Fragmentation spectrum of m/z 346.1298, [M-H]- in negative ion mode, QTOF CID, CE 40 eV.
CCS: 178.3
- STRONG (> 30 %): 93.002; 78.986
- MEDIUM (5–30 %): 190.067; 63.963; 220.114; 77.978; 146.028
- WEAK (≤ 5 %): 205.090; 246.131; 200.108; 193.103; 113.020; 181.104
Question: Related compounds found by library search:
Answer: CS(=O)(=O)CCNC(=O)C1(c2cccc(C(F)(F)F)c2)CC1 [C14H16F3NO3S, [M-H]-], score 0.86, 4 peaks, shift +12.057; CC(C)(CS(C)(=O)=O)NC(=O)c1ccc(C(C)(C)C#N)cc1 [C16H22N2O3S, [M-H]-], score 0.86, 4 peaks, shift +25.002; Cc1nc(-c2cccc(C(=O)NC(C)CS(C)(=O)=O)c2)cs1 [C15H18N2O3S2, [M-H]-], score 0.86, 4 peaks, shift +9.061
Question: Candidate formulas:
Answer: C16H23F2NO3S (+1.2 ppm), C15H22FNO7 (-2.7 ppm), C19H17N5O2 (-3.3 ppm), C11H26FN3O4S2 (+6.3 ppm); 65 CHNOPSFCl formulas within 10 ppm
Question: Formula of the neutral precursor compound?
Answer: C16H23F2NO3S
Question: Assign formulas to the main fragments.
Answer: 220.114 C13H15FNO-; 190.067 C11H9FNO-; 93.002 C2H5O2S-; 78.986 CH3O2S-; 63.963 O2S-
Question: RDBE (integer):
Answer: 5
Question: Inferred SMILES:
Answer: CC(C)(C)C(NC(=O)CCCS(C)(=O)=O)c1ccc(F)cc1F
Question: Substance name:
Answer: N-[1-(2,4-difluorophenyl)-2,2-dimethylpropyl]-4-methanesulfonylbutanamide
